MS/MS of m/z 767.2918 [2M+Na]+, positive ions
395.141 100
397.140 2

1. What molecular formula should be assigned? C20H24N2O3S
2. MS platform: Bruker timsTOF Pro 2
3. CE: 20 eV
4. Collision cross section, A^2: 264.5
